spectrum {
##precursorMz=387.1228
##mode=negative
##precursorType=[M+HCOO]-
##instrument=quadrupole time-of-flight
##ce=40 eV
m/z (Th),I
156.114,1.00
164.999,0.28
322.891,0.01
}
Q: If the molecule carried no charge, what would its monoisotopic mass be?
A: 342.1259
Q: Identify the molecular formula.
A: C15H20ClFN4O2
Q: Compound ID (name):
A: N4-[(4-chloro-2-fluorophenyl)methyl]-N1,N1-dimethylpiperazine-1,4-dicarboxamide
Q: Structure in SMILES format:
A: CN(C)C(=O)N1CCN(C(=O)NCc2ccc(Cl)cc2F)CC1
